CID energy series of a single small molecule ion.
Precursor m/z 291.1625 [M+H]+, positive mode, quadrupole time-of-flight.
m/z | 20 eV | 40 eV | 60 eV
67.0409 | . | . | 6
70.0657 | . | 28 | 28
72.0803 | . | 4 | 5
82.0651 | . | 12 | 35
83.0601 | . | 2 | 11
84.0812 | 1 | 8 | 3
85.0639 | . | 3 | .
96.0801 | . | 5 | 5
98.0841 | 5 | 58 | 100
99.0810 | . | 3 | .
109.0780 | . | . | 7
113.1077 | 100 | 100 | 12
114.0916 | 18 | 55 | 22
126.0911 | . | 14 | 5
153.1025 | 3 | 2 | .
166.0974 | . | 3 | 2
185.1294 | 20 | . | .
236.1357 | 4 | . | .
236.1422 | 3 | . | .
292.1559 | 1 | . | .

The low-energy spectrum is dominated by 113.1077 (C6H13N2+), the high-energy spectrum by 98.0841 (C5H10N2+).
Formula: C15H19FN4O
Smiles: C1(C)CN(Cc2nc(-c3ccc(F)c(C)c3)no2)CCN1
Name: 1-{[3-(4-fluoro-3-methylphenyl)-1,2,4-oxadiazol-5-yl]methyl}-3-methylpiperazine
